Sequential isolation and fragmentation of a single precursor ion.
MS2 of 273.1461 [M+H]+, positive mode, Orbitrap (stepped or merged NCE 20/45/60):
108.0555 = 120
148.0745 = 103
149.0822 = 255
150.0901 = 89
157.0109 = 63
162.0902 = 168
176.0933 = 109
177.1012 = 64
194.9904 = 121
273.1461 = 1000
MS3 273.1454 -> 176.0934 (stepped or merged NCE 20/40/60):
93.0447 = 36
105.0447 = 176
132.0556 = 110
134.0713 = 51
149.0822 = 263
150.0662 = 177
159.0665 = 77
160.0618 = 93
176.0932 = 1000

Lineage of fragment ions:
C13H17N6O+ -(C5H7NO)-> C8H10N5+
- Anyone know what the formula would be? C13H16N6O
- Proposed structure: Cc1cc(CN(C)c2c(C)c(C)nc3ncnn23)no1
